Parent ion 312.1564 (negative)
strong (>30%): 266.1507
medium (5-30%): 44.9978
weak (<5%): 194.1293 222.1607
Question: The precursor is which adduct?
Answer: [M+HCOO]-
Question: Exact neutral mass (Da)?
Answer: 267.1583
Question: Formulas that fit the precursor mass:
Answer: C13H21N3O3 (-0.4 ppm), C8H22ClN7O (+2.8 ppm), C7H22N7O2P (+3.5 ppm); 5 CHNOPSFCl formulas within 5 ppm
Question: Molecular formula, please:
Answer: C13H21N3O3
Question: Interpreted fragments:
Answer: 266.1507 C13H20N3O3-; 222.1607 C12H20N3O-; 44.9978 CHO2-
Question: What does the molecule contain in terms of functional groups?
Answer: carboxylic acid; alcohol; pyrimidine
Question: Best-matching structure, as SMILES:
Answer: CCN(CCO)c1cc(C(C)(C)C)nc(C(=O)O)n1
Question: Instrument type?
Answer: Orbitrap ID-X
Question: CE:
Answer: NCE 15/20/60 merged
